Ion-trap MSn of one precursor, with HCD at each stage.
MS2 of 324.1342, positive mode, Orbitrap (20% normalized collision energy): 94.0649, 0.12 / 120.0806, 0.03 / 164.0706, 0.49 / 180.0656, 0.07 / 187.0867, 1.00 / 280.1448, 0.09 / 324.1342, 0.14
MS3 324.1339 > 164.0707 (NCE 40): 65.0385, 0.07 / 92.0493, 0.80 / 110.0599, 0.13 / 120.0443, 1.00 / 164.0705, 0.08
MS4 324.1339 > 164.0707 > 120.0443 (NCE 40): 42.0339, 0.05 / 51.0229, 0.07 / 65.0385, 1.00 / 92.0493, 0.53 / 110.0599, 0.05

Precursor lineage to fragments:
C18H18N3O3+ -(C9H8N2O)-> C9H10NO2+ -(C2H4O)-> C7H6NO+
adduct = [M+H]+
formula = C18H17N3O3
smiles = Cc1ccc(C(=O)OCCn2c(C)nc3ccccc3c2=O)cn1
